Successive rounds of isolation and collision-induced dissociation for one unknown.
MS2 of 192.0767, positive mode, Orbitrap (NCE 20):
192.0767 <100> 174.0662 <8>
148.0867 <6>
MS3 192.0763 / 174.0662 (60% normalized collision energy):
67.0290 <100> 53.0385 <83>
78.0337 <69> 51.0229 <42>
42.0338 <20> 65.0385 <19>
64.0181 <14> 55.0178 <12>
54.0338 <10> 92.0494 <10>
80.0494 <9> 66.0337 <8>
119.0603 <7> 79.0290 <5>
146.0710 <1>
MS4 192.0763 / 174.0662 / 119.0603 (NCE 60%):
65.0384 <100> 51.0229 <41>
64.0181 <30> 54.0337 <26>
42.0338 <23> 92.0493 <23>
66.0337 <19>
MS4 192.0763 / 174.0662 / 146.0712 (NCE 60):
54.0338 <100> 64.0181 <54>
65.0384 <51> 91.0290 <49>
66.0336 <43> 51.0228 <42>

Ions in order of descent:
C9H10N3O2+, minus H2O gives C9H8N3O+, minus C2HNO gives C7H7N2+
C9H10N3O2+, minus H2O gives C9H8N3O+, minus CO gives C8H8N3+
- Ionized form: [M+H]+
- What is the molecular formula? C9H9N3O2
- Elucidated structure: Cc1cc(C)n2nc(C(=O)O)cc2n1
